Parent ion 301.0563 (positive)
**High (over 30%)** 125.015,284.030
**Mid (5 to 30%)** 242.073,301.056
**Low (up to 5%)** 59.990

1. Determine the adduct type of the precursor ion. [M+H]+
2. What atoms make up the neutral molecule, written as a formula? C16H13ClN2S
3. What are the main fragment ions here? 284.030 C16H11ClNS+; 242.073 C15H13ClN+; 125.015 C7H6Cl+
4. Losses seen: H3N (ammonia) to 284.030
5. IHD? 11
6. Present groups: benzene ring; indole; aryl chloride
7. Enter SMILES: NC(=S)c1cn(Cc2ccc(Cl)cc2)c2ccccc12
8. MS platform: Orbitrap ID-X
9. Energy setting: NCE 30%
